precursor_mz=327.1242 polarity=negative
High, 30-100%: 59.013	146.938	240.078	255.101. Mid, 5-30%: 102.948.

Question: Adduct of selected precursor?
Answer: [M-H]-
Question: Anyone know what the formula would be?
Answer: C19H20O5
Question: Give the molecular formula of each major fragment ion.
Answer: 240.078 C15H12O3-; 59.013 C2H3O2-
Question: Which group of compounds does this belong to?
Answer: Phenylpropanoids and polyketides > Stilbenes
Question: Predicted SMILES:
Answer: COc1ccc(C(=O)C(CCC(=O)O)c2ccc(OC)cc2)cc1
Question: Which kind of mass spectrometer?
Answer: Orbitrap ID-X
Question: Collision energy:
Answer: 30% (normalized)
